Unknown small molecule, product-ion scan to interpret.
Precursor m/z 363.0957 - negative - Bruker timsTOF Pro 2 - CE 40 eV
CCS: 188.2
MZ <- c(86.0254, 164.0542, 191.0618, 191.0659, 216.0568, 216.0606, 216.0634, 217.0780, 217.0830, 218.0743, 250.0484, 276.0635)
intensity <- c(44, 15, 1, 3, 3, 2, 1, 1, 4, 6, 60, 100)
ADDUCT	[M-H]-
FRAGMENTS	276.0635 C13H14N3S2-, 250.0484 C11H12N3S2-, 218.0743 C11H12N3S-, 86.0254 C3H4NO2-
FORMULA	C16H20N4O2S2
SMILES	CC1CCc2c(sc3nc(SCCN4CCOC4=O)nc(N)c23)C1
